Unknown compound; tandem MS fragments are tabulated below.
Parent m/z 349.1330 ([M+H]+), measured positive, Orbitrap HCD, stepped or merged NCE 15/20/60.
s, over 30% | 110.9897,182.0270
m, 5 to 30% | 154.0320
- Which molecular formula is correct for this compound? C16H20N4O3S
- Proposed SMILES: Cc1noc(C2CCN(C(=O)CN(C)C(=O)c3cccs3)CC2)n1
